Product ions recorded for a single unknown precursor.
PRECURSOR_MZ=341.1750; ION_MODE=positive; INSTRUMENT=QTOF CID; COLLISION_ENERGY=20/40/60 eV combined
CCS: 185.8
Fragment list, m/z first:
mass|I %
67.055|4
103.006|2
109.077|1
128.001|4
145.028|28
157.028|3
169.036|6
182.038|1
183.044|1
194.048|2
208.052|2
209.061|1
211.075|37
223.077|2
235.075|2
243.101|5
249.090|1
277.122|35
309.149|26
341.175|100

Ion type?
[M+H]+
Assigned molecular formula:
C16H25ClN4O2
Output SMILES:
COC1CCCC1Nc1ncc(Cl)c(NC2CCCC2OC)n1
